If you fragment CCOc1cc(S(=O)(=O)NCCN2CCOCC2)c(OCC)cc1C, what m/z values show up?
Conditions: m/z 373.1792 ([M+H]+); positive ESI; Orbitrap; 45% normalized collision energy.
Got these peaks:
mass/charge|Abund|assignment
70.0647|10|C4H8N+
83.9898|3|
84.0804|5|C5H10N+
100.0753|20|C5H10NO+
114.0909|100|C6H12NO+
151.0750|19|C9H11O2+
167.0697|3|
171.0109|3|
179.1066|2|C11H15O2+
193.0640|8|C6H13N2O3S+
199.0421|5|C9H11O3S+
262.0991|10|
